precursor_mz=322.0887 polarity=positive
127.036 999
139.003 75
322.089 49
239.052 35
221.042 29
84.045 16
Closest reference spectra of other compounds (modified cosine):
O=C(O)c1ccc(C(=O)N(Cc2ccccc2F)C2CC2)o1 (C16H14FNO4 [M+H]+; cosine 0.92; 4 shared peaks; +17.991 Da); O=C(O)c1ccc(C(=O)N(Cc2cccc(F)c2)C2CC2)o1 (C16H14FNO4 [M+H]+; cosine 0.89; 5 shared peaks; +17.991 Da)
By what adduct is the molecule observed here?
[M+H]+
Monoisotopic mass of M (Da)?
321.0813
Possible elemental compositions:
C16H13F2NO4 (+0.5 ppm), C9H13F2N7O2S (-1.6 ppm), C11H14ClF2N5O2 (+3.2 ppm), C11H13F6NO3 (+4.6 ppm); 69 CHNOPSFCl formulas within 10 ppm
Best-fit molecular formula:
C16H13F2NO4
Can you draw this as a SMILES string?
O=C(O)c1coc(C(=O)N(Cc2c(F)cccc2F)C2CC2)c1
What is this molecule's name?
5-{cyclopropyl[(2,6-difluorophenyl)methyl]carbamoyl}furan-3-carboxylic acid
Which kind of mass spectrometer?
Bruker timsTOF Pro 2
CE:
20 eV
Collision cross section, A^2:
167.9
